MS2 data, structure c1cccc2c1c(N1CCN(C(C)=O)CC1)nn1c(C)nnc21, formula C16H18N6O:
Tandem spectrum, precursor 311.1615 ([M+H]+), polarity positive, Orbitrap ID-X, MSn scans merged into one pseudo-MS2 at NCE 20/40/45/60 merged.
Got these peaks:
311.162 1000 [C16H19N6O+]
269.151 765 [C14H17N6+]
157.076 595
185.082 528 [C10H9N4+]
56.049 291 [C3H6N+]
112.076 242 [C6H10NO+]
85.076 242 [C4H9N2+]
129.045 212
226.109 185 [C12H12N5+]
130.065 91
43.018 80 [C2H3O+]
57.045 76
